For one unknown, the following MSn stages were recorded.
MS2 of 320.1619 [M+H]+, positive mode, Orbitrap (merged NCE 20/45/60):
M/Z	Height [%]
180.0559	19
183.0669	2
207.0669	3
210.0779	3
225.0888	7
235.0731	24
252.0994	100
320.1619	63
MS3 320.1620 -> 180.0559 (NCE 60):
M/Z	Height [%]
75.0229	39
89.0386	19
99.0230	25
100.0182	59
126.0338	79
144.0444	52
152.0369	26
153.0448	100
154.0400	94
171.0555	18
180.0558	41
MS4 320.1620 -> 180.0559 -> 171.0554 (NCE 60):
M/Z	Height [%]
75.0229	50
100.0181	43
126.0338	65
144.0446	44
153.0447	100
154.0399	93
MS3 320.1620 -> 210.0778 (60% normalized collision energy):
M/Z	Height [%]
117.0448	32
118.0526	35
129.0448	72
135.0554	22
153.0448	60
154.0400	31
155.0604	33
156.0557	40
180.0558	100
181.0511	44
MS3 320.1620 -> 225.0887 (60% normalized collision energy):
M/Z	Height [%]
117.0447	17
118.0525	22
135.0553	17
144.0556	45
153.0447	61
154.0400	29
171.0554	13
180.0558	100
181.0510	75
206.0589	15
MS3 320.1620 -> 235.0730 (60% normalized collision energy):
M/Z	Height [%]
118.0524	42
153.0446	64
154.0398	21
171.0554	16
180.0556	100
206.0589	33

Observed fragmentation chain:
C17H18N7+ -(C5H11N)-> C12H7N6+
formula: C17H17N7
smiles: C1CCC(n2nc(-c3cnc4[nH]ccc4c3)c3c(N)ncnc32)C1
